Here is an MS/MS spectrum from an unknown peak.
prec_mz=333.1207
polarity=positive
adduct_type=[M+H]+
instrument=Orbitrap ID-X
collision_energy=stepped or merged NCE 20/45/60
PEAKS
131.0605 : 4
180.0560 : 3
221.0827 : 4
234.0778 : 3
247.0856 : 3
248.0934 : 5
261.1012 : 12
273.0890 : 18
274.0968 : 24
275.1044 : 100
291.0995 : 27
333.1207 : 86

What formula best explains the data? C16H12N8O
Which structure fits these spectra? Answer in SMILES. c12ccncc1nc(-c1nonc1N)n2-c1ccc2nc(C)[nH]c2c1
